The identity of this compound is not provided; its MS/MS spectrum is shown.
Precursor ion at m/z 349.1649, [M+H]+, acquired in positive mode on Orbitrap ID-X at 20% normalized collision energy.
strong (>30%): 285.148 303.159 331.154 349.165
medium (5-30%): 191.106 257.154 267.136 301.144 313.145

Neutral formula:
C19H24O6
Chemical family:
Steroid lactones
Output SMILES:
CC1=CC(=O)C(O)C2(C)C1CC(=O)C1(C)C3C(=O)OC(C3C)C(O)C12
Compound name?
Eurycomalactone
Detected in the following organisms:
Eurycoma longifolia
